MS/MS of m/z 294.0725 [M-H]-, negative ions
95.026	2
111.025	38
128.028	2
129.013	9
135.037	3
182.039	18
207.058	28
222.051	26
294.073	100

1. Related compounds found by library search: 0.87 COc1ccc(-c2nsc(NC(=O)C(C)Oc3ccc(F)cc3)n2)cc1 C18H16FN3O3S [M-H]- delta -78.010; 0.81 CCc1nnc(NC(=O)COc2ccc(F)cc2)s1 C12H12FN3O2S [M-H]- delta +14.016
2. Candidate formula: C13H14FN3O2S
3. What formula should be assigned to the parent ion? C13H13FN3O2S-
4. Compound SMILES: CCc1nnc(NC(=O)C(C)Oc2ccc(F)cc2)s1
5. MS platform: Bruker timsTOF Pro 2
6. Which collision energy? 20 eV
7. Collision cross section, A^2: 170.2
